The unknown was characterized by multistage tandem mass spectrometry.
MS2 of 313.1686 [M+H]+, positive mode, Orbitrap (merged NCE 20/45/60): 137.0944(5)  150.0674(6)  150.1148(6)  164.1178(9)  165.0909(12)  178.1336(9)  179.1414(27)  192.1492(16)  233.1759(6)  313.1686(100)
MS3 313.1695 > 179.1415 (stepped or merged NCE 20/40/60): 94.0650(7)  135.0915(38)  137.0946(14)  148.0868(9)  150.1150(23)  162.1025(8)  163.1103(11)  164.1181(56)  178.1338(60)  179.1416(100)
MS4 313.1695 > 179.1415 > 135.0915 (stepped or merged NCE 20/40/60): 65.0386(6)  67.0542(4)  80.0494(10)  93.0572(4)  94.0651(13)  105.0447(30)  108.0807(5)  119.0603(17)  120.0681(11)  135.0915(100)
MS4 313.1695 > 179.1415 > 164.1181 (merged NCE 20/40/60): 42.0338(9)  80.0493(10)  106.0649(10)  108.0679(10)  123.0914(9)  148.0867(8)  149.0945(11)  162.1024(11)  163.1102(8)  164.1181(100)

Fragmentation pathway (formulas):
C14H25N4O2S+ -(C4H8NO2S)-> C10H17N3+ -(C2H6N)-> C8H11N2+
C14H25N4O2S+ -(C4H8NO2S)-> C10H17N3+ -(CH3)-> C9H14N3+
1. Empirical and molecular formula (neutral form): C14H24N4O2S
2. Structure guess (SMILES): Cc1nc(N2CCN(S(C)(=O)=O)CC2)cc(C(C)(C)C)n1
